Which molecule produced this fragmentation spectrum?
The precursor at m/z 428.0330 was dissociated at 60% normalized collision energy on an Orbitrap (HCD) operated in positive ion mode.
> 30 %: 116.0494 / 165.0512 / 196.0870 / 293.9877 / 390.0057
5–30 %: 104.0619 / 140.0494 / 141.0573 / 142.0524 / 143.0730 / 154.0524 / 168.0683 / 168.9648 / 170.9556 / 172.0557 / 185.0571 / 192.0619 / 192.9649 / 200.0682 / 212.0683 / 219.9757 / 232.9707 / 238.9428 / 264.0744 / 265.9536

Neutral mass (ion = [M+H]+): 428.0330 - 1.0073 = 427.0257 Da.
Allowing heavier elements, C16H13BrF3N5O fits at +0.4 ppm (RDBE 11).
Explained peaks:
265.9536 C7H4BrF3N3+, loss of C9H10N2O
264.0744 C13H9F3N3+, loss of C3H5BrN2O
238.9428 C6H3BrF3N2+, loss of C10H11N3O
200.0682 C10H9F3N+, loss of C6H5BrN4O
185.0571 C10H8F3+, loss of C6H6BrN5O
165.0512 C10H7F2+, loss of C6H7BrFN5O
116.0494 C8H6N+, loss of C8H8BrF3N4O
Suggested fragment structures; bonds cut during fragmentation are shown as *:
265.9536 *c1nn2c(c1Br)NC(*)CC2C(F)(F)F
264.0744 *c1nn2c(c1*)NC(c1ccccc1)CC2C(F)(F)F
200.0682 *NC(CC(*)C(F)(F)F)c1ccccc1
185.0571 *C(CC(*)C(F)(F)F)c1ccccc1
Result: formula C16H13BrF3N5O, SMILES N#CCNC(=O)c1nn2c(c1Br)NC(c1ccccc1)CC2C(F)(F)F
